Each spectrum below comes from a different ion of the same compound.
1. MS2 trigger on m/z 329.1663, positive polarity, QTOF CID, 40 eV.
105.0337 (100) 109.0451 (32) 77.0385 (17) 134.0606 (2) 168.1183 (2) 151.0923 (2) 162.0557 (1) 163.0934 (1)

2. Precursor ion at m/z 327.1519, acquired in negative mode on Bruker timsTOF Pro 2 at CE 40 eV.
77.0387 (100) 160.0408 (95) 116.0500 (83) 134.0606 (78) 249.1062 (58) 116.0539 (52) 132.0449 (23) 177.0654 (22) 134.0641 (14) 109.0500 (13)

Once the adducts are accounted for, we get 328.1590 from 329.1663 as [M+H]+, 328.1592 from 327.1519 as [M-H]-.
1. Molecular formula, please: C19H21FN2O2
2. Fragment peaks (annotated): from the [M-H]- precursor, 249.1062 C13H14FN2O2-, 160.0408 C9H6NO2-, 134.0606 C8H8NO-, 116.0500 C8H6N-, 77.0387 C6H5-
3. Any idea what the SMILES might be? CC(CCc1cccc(F)c1)NC(=O)CNC(=O)c1ccccc1
4. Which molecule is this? N-[4-(3-fluorophenyl)butan-2-yl]-2-(phenylformamido)acetamide
